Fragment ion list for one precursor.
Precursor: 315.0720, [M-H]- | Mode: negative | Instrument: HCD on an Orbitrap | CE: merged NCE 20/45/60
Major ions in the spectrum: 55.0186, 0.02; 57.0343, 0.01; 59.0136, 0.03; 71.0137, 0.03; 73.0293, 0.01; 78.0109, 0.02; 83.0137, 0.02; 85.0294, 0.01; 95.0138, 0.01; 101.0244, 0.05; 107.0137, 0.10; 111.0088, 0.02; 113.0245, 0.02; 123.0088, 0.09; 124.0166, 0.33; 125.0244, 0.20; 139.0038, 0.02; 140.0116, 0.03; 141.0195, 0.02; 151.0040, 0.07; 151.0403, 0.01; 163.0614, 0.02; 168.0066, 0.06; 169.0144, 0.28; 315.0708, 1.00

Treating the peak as [M-H]- leaves a neutral of 315.0720 + 1.0073 = 316.0793 Da.
A 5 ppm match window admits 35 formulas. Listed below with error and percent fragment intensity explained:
C13H16O9 -0.5 ppm, 100%
C14H17FO5S +3.8 ppm, 100%
C14H12N4O5 -4.7 ppm, 100%
Equal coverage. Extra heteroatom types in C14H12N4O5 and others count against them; C13H16O9 stands (-0.5 ppm, RDBE 6).
Which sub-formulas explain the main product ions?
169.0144 C7H5O5-, loss of C6H10O4; gallate
125.0244 C6H5O3-, loss of C7H10O6
124.0166 C6H4O3-, loss of C7H11O6
123.0088 C6H3O3-, loss of C7H12O6
107.0137 C6H3O2-, loss of C7H12O7
Assign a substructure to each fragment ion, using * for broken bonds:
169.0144 *OC(=O)c1cc(O)c(O)c(O)c1
125.0244 *c1cc(O)c(O)c(O)c1
124.0166 *c1cc(O)c(O)c(O)c1
123.0088 *c1cc(O)c(O)c(O)c1
Final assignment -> Ginnalin C, C13H16O9, O=C(OC1COC(CO)C(O)C1O)c1cc(O)c(O)c(O)c1
Molecule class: Benzene and substituted derivatives / Benzoic acids and derivatives
Genus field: Acer
